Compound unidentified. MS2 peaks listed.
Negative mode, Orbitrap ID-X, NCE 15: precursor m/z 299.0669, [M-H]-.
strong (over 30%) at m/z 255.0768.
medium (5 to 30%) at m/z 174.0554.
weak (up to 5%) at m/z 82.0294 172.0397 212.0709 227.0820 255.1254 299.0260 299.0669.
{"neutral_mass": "300.0746", "precursor_ion": "C15H11N2O5-", "neutral_losses": "CO2 (carbon dioxide) to 255.0768", "formula": "C15H12N2O5", "smiles": "Cc1ocnc1C(=O)NCc1c(C(=O)O)oc2ccccc12"}
